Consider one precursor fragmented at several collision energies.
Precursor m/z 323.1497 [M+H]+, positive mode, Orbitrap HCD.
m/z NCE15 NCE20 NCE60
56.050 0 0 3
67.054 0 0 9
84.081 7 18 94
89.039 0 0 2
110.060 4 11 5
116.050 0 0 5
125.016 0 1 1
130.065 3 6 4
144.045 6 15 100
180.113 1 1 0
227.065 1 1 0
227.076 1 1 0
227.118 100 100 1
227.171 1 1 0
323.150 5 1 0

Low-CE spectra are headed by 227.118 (C14H15N2O+); high-CE spectra are headed by 144.045 (C9H6NO+).
Based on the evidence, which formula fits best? C18H18N4O2
Elucidated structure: O=C(c1cc2ccccc2[nH]1)N1CCCC(Oc2cnccn2)C1
